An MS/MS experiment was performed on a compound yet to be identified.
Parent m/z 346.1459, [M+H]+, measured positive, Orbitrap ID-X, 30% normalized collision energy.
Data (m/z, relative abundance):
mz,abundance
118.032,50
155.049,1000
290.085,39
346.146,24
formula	C19H23NO3S
smiles	CC(C)(C)S(=O)(=O)C1CCN(C(=O)c2ccc3ccccc3c2)C1
